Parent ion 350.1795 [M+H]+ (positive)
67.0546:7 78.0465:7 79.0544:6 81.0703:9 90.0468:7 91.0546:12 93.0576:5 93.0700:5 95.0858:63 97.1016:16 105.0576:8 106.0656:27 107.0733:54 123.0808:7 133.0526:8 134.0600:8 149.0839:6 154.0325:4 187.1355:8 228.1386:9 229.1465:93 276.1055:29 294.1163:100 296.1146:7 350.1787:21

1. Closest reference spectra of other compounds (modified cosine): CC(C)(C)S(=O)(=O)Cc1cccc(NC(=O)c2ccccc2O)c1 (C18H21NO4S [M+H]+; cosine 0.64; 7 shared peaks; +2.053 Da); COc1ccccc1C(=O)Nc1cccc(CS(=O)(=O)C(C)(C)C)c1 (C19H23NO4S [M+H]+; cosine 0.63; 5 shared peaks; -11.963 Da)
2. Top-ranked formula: C19H27NO3S
3. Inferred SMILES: C(C)(C)(C)S(=O)(=O)Cc1cccc(NC(=O)CC2=CCCCC2)c1
4. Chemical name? 2-(cyclohex-1-en-1-yl)-N-{3-[(2-methylpropane-2-sulfonyl)methyl]phenyl}acetamide
5. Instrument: Bruker timsTOF Pro 2
6. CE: 20/40/60 eV combined
7. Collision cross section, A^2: 187.7
